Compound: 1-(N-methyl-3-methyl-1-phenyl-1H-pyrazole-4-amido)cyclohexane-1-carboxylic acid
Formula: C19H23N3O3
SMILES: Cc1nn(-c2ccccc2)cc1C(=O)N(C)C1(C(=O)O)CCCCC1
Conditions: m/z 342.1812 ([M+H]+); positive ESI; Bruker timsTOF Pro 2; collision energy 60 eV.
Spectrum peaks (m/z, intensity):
[
#1 77.039=14
#2 89.039=12
#3 104.050=9
#4 112.112=6
#5 116.050=36
#6 128.062=13
#7 130.066=10
#8 142.054=12
#9 144.045=16
#10 157.076=7
#11 159.092=6
#12 185.071=100
]
